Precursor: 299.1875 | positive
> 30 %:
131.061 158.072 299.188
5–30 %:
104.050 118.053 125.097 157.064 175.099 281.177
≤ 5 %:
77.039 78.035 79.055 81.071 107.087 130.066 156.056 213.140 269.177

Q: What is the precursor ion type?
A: [M+H]+
Q: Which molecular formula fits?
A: C17H22N4O
Q: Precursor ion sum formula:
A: C17H23N4O+
Q: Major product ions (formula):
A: 281.177 C17H21N4+; 269.177 C16H21N4+; 175.099 C9H11N4+; 158.072 C9H8N3+; 131.061 C8H7N2+; 125.097 C8H13O+; 118.053 C7H6N2+; 104.050 C7H6N+
Q: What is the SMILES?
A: c1ccn(-c2ncccc2CNC2CCOC23CCCC3)n1
Q: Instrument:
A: Bruker timsTOF Pro 2
Q: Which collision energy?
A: 20/40/60 eV combined
Q: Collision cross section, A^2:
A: 168.3
